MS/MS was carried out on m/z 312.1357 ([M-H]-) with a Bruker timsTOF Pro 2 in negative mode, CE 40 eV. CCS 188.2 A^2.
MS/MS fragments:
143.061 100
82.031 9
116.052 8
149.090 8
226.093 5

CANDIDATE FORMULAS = C17H19N3O3 (+1.1 ppm), C13H23F3NO2P (+3.6 ppm), C11H21F2N3O5 (-6.2 ppm); 35 CHNOPSFCl formulas within 10 ppm
FORMULA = C17H19N3O3
FRAGMENTS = 143.061 C9H7N2-; 82.031 C4H4NO-
RDBE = 10
GROUPS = carboxylic acid; amide; benzene ring; pyrazole
NAME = 3-{N-cyclopropyl-1-[4-(1H-pyrazol-1-yl)phenyl]formamido}-2-methylpropanoic acid
SMILES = CC(CN(C(=O)c1ccc(-n2cccn2)cc1)C1CC1)C(=O)O
